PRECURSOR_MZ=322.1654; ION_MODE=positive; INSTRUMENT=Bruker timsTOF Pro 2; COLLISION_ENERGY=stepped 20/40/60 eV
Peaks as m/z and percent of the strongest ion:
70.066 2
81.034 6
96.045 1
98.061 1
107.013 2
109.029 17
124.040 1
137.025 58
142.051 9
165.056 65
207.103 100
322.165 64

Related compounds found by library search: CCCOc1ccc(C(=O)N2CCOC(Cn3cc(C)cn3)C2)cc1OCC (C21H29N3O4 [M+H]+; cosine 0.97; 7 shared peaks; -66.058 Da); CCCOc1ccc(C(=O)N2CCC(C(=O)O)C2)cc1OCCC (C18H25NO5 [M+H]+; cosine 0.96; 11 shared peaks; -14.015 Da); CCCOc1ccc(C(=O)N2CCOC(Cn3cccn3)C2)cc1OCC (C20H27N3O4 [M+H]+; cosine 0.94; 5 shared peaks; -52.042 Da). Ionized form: [M+H]+. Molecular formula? C17H23NO5. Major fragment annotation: 207.103 C12H15O3+, 165.056 C9H9O3+, 142.051 C6H8NO3+, 109.029 C6H5O2+, 81.034 C5H5O+. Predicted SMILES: CCCOc1ccc(C(=O)N2CCC(C(=O)O)C2)cc1OCC. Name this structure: 1-(3-ethoxy-4-propoxybenzoyl)pyrrolidine-3-carboxylic acid.
